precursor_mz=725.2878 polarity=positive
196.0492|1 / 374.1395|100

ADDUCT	[2M+Na]+
FORMULA	C19H18FN5O
INSTRUMENT	Bruker timsTOF Pro 2
COLLISION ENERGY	60 eV
CCS	274.4
